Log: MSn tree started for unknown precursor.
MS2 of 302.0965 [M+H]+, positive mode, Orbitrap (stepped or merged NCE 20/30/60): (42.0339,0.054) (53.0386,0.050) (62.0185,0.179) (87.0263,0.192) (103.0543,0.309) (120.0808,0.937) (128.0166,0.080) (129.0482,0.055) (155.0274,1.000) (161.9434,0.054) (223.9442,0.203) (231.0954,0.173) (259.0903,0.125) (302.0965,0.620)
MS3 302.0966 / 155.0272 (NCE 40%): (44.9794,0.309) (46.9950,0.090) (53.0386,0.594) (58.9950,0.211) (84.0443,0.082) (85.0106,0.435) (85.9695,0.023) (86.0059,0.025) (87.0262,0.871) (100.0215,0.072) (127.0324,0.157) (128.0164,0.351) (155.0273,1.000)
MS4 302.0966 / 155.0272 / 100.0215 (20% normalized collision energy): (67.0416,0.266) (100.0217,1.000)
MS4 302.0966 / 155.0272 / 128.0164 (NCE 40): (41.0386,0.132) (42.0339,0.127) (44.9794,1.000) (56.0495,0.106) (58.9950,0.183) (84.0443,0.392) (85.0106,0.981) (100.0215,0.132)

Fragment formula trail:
C15H16N3O2S+, minus C9H9NO gives C6H7N2OS+, minus C2HNO gives C4H6NS+
C15H16N3O2S+, minus C9H9NO gives C6H7N2OS+, minus CHN gives C5H6NOS+
Formula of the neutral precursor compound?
C15H15N3O2S
Structure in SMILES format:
Cc1nc(N2C(=O)NC(C)(c3ccccc3)C2=O)sc1C
